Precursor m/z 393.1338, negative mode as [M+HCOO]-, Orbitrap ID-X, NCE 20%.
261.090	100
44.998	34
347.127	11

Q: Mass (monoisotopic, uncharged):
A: 348.1353
Q: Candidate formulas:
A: C17H21ClN4O2 (+0.8 ppm), C16H21N4O3P (+1.3 ppm), C15H26ClN2O3P (-3.9 ppm), C16H25ClO6 (+4.7 ppm); 40 CHNOPSFCl formulas within 5 ppm
Q: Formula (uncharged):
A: C17H21ClN4O2
Q: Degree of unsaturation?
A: 9
Q: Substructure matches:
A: amide, benzene ring, aryl chloride
Q: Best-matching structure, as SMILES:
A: Cc1ccc(NCCNC(=O)C(C)(C)Oc2ccc(Cl)cc2)nn1
